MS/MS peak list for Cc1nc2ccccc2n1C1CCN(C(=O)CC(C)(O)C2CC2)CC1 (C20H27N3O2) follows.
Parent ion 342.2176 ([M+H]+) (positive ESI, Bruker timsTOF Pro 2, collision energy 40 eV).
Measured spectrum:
81.0709 (10) "C6H9+"
82.0661 (10) "C5H8N+"
84.0451 (5) "C4H6NO+"
84.0819 (72) "C5H10N+"
85.0657 (25) "C5H9O+"
98.0607 (4) "C5H8NO+"
109.0655 (6) "C7H9O+"
110.0608 (6) "C6H8NO+"
126.0923 (8) "C7H12NO+"
133.0769 (100) "C8H9N2+"
161.0716 (4)
192.1395 (5) "C12H18NO+"
197.1082 (7) "C13H13N2+"
210.1494 (6) "C12H20NO2+"
258.1611 (7) "C15H20N3O+"
324.2089 (5) "C20H26N3O+"
CCS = 186.6
